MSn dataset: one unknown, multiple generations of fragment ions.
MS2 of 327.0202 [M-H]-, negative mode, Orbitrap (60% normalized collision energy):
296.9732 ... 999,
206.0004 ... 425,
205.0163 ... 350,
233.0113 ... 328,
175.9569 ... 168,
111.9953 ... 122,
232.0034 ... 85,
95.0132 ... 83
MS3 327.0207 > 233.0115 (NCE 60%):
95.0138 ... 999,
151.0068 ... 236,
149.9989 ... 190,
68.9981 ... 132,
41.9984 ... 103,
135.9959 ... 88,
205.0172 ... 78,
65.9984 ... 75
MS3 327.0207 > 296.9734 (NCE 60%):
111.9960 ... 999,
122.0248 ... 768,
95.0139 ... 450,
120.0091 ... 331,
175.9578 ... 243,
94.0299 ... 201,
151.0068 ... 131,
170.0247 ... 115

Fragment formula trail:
C13H12ClN2O4S- -(C2H6)-> C11H6ClN2O4S-
Formula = C13H13ClN2O4S
Smiles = COc1ccc(OC)c(NS(=O)(=O)c2ccc(Cl)nc2)c1
